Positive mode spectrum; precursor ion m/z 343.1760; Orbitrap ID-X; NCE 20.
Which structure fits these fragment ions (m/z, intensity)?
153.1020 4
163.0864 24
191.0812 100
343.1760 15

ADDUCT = [M+H]+
FORMULA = C18H22N4O3
SMILES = CCOc1cc(CNC(=O)C(C)n2nc(C3CC3)ccc2=O)ccn1
